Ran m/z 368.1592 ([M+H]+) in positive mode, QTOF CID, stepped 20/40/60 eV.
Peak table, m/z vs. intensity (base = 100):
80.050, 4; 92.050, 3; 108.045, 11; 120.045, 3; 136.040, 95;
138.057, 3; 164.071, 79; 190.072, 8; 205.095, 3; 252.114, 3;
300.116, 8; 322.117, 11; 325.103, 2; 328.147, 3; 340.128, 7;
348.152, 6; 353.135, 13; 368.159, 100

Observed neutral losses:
CH3 (a methyl radical) to 353.135, C2H4 (ethylene) to 340.128, C2H6O (ethanol) to 322.117
Provide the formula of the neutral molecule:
C18H20F3N3O2
Deduced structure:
c1(C)ccc(C(=O)Nc2ccc(N(C)C)cc2C(F)(F)F)c(OCC)n1
